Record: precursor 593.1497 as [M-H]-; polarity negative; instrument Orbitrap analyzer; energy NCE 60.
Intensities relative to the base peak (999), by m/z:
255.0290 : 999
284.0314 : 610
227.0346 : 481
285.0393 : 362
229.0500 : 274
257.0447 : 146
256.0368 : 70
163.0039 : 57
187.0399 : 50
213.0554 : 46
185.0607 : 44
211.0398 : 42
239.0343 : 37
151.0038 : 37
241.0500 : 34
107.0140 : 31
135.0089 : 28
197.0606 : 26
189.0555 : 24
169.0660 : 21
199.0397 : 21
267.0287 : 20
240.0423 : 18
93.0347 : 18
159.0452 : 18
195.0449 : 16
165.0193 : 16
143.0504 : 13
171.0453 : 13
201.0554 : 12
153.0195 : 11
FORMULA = C27H30O15
NAME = 3''-O-L-Rhamnopyranosylastragalin
SMILES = c1cc(-c2oc3cc(O)cc(O)c3c(=O)c2OC2OC(CO)C(O)C(OC3OC(C)C(O)C(O)C3O)C2O)ccc1O
REPORTED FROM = Peltophorum pterocarpum, Justicia laevilinguis, among others
